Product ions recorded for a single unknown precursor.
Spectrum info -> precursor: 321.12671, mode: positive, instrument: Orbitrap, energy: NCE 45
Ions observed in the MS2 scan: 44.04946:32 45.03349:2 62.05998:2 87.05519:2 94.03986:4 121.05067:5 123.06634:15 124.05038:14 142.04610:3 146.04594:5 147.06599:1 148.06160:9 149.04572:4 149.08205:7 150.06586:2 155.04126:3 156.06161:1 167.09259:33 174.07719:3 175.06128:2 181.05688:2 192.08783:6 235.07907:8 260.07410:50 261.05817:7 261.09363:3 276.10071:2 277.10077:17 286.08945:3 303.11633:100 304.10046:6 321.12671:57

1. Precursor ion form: [M+H]+
2. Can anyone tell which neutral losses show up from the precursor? H2O (water) to 303.11633
3. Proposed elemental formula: C14H14F2N6O
4. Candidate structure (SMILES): Cn1ncc2c(NCCO)nc(Nc3ccc(F)c(F)c3)nc21
